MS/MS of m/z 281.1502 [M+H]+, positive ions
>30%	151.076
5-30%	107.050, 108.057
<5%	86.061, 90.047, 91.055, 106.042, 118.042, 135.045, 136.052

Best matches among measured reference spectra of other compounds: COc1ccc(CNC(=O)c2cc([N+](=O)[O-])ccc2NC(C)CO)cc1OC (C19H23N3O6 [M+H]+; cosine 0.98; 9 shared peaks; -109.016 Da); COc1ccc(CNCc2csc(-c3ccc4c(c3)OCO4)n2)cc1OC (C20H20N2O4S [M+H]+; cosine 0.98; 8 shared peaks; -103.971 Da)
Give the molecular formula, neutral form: C14H20N2O4
Give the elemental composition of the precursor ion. C14H21N2O4+
Is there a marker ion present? 107.050 = hydroxybenzyl, 91.055 = benzyl/tropylium
Rings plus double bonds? 6
Annotation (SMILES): COc1ccc(CNC(=O)C2CC(O)CN2)cc1OC
Instrument: Bruker timsTOF Pro 2
Energy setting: 40 eV
CCS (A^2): 170.8
